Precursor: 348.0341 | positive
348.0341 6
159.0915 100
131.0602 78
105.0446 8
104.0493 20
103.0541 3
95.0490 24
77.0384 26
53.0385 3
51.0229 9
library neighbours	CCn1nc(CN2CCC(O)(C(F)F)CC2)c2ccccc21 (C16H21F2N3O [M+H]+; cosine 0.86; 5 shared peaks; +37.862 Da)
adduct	[M+H]+
formula	C15H14BrN3O2
fragments	159.0915 C10H11N2+, 131.0602 C8H7N2+, 77.0384 C6H5+, 53.0385 C4H5+, 51.0229 C4H3+
diagnostic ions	77.0384 = phenyl
smiles	CCn1nc(CNC(=O)c2ccc(Br)o2)c2ccccc21
name	5-BROMO-N-[(1-ETHYL-1H-INDAZOL-3-YL)METHYL]FURAN-2-CARBOXAMIDE
instrument	Orbitrap ID-X, MSn scans merged into one pseudo-MS2
collision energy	merged NCE 15/20/40/60
